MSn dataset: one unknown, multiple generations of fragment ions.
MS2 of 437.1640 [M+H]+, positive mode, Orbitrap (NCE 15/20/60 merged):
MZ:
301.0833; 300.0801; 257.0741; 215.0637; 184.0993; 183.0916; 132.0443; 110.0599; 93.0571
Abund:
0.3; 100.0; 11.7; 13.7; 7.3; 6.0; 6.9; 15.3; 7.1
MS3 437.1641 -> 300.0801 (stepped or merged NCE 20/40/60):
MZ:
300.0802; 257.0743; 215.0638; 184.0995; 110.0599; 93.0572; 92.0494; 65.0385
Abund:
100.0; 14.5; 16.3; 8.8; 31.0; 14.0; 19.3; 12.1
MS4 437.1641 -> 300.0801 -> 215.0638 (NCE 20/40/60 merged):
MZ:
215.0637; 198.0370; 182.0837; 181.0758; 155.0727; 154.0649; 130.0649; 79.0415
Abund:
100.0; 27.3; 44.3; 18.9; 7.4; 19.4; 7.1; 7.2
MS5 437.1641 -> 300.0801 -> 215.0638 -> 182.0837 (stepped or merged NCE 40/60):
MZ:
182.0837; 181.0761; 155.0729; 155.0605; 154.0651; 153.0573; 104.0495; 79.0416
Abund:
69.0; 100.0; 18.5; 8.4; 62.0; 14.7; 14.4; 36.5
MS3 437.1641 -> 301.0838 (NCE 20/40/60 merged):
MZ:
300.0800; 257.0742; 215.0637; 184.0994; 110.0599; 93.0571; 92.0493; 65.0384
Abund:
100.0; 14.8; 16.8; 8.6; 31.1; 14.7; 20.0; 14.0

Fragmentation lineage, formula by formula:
C23H25N4O3S+ -(C8H11NO)-> C15H14N3O2S+
What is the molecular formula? C23H24N4O3S. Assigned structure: COc1ccccc1CNC(=O)CSc1nc(=O)n(Cc2ccccn2)c2c1CCC2.
